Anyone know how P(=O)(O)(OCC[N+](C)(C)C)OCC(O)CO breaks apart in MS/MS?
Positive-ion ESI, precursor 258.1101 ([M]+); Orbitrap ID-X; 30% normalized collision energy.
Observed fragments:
peak_list = {258.1100: 2, 184.0733: 12, 124.9996: 15, 104.1068: 100, 86.0963: 11, 60.0807: 4}
